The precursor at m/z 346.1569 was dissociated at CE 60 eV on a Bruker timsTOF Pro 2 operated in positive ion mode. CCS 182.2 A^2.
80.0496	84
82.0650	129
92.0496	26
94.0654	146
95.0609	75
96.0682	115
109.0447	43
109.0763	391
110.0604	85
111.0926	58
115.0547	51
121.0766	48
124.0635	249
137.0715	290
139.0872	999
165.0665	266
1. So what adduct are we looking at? [M+H]+
2. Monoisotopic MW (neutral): 345.1489
3. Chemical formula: C18H20FN3O3
4. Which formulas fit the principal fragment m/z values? 124.0635 C6H8N2O+; 109.0763 C6H9N2+; 94.0654 C6H8N+
5. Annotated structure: Cc1ccn(C)c(=O)c1NC(=O)NCc1cccc(OC2CC2)c1F
6. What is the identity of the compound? 1-[(3-cyclopropoxy-2-fluorophenyl)methyl]-3-(1,4-dimethyl-2-oxo-1,2-dihydropyridin-3-yl)urea
